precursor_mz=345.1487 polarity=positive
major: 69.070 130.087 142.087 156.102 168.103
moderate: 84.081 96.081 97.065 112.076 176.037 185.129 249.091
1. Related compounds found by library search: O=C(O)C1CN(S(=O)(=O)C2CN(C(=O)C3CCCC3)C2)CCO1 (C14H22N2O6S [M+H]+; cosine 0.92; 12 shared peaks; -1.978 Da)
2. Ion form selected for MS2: [M+H]+
3. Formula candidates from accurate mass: C15H24N2O5S (+2.4 ppm), C12H23ClF2N4O3 (-3.6 ppm), C11H18ClFN10 (+7.5 ppm), C12H26Cl2N4O3 (+9.4 ppm); 70 CHNOPSFCl formulas within 10 ppm
4. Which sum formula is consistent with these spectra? C15H24N2O5S
5. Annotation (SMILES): C1CCCC1C(=O)N1CC(S(=O)(=O)N2CCCC(C(=O)O)C2)C1
6. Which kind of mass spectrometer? Bruker timsTOF Pro 2
7. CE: 40 eV
8. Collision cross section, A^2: 179.2
